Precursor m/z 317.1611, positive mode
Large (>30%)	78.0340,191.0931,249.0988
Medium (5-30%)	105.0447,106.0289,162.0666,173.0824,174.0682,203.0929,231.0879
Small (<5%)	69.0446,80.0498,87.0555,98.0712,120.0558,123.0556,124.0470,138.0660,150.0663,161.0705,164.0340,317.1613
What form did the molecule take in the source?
[M+H]+
Neutral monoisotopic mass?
316.1535
Give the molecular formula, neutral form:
C16H20N4O3
Interpreted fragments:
249.0988 C11H13N4O3+, 231.0879 C11H11N4O2+, 203.0929 C10H11N4O+, 191.0931 C9H11N4O+, 173.0824 C9H9N4+, 162.0666 C8H8N3O+, 138.0660 C6H8N3O+, 78.0340 C5H4N+
What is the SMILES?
c1(CCNC(=O)COC2CCCC2)noc(-c2ccccn2)n1
Which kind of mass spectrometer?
Bruker timsTOF Pro 2
Energy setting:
stepped 20/40/60 eV
Collision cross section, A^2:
179.0
